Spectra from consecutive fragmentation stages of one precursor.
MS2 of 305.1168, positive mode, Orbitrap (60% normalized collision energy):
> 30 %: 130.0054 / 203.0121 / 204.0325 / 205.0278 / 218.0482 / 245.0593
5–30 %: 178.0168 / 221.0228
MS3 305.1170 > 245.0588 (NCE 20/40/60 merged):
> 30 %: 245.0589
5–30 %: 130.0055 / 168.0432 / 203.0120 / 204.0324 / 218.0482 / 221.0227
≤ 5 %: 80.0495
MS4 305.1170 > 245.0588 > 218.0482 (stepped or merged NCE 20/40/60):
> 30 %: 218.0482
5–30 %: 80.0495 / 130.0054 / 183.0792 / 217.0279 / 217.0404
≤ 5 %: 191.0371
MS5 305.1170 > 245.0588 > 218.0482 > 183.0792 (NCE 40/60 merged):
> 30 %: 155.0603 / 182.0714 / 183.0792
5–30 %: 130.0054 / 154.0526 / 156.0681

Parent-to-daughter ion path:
C15H18ClN4O+ -(C3H8O)-> C12H10ClN4+ -(CHN)-> C11H9ClN3+ -(Cl)-> C11H9N3+
- What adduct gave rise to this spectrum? [M+H]+
- Top-ranked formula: C15H17ClN4O
- Library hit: 7-chloro-2-[2-(2-hydroxypropyl)pyrrolidin-1-yl]imidazo[1,2-a]pyridine-3-carbonitrile
- Which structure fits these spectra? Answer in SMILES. CC(O)CC1CCCN1c1nc2cc(Cl)ccn2c1C#N
